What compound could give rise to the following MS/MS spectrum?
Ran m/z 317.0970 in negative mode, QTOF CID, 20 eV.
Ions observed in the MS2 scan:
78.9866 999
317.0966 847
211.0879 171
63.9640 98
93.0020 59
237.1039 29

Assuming [M-H]-, what neutral mass results? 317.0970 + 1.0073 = 318.1043 Da.
Even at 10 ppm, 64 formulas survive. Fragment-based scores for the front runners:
C16H18N2O3S +1.5 ppm, 100%
C8H22N4O5S2 +3.5 ppm, 100%
C14H23O4PS -3.7 ppm, 100%
C16H18N2O3S or C8H22N4O5S2? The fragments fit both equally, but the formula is C16H18N2O3S (+1.5 ppm, RDBE 9).
Taking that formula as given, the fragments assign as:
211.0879 C13H11N2O-, loss of C3H6O2S
93.0020 C2H5O2S-, loss of C14H12N2O
78.9866 CH3O2S-, loss of C15H14N2O
63.9640 O2S-, loss of C16H17N2O
Explained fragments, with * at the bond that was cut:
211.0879 *NC(=O)c1cc(C2CC2)nc2ccccc12
93.0020 *CS(C)(=O)=O
78.9866 *S(C)(=O)=O
What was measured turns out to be CS(=O)(=O)CCNC(=O)c1cc(C2CC2)nc2ccccc12, i.e. C16H18N2O3S.
